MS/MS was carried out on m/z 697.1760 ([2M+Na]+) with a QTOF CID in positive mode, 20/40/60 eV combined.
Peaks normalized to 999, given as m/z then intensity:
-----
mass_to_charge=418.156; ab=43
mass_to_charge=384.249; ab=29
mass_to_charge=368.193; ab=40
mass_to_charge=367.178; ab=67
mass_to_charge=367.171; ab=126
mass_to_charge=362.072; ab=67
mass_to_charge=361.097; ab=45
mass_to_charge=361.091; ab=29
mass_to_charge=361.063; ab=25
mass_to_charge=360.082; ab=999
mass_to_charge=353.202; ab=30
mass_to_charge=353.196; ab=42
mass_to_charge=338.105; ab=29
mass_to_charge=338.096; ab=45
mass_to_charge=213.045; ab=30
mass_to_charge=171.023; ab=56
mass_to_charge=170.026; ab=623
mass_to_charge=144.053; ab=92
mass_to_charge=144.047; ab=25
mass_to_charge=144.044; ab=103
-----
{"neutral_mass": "337.0919", "formula": "C15H19N3O2S2", "smiles": "Cc1ccccc1-c1cnc(NC(=O)NC(C)CS(C)=O)s1"}
